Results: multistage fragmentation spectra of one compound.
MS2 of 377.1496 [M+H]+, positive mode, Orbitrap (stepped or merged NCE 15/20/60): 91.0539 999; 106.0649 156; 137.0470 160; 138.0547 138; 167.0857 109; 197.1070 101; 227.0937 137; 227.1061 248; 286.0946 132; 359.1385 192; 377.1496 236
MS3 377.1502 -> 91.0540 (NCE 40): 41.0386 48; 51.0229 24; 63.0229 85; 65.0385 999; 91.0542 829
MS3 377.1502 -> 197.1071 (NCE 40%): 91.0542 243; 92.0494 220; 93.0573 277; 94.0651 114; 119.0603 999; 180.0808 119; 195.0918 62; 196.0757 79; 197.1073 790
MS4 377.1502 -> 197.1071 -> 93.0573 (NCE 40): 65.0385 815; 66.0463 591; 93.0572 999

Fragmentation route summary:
C22H21N2O4+ -(C15H14N2O4)-> C7H7+
C22H21N2O4+ -(C9H8O4)-> C13H13N2+ -(C7H6N)-> C6H7N+
{"formula": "C22H20N2O4", "smiles": "COc1cccc(C=NNc2ccccc2C(=O)O)c1OCc1ccccc1"}
